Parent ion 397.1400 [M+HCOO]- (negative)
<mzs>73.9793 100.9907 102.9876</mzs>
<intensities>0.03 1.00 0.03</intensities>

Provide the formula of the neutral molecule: C15H21ClN6O2
Key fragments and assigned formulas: 100.9907 C3H2ClN2-
Compound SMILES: C1C(Cn2cc(Cl)cn2)CC(NC(=O)CCc2cnn(C)n2)C1O
MS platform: Bruker timsTOF Pro 2
CE: 60 eV
Collision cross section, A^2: 206.6
